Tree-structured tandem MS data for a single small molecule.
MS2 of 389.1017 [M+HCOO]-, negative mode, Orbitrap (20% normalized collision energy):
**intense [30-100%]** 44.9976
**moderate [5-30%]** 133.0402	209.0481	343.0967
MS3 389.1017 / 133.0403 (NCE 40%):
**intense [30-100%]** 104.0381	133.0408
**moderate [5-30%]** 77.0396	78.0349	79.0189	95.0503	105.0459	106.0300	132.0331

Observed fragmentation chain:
C18H18ClN4O4-, minus C11H13ClN2O3 gives C7H5N2O-
Formula	C17H17ClN4O2
Smiles	O=C(NCCn1cc(-c2ccoc2)cn1)NCc1ccc(Cl)cc1
